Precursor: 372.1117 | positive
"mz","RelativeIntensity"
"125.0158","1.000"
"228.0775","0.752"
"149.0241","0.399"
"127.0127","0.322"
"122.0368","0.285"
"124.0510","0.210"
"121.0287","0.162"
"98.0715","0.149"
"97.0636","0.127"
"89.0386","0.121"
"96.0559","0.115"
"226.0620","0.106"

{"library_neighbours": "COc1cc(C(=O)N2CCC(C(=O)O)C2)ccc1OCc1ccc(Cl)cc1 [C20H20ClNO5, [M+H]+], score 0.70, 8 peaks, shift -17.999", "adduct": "[M+H]+", "formula": "C19H18ClN3O3", "smiles": "c1(NC(=O)c2ccc(OCc3ccccc3Cl)c(OC)c2)ccn(C)n1", "name": "4-[(2-chlorophenyl)methoxy]-3-methoxy-N-(1-methyl-1H-pyrazol-3-yl)benzamide", "instrument": "Bruker timsTOF Pro 2", "collision_energy": "60 eV", "ccs": "194.8"}
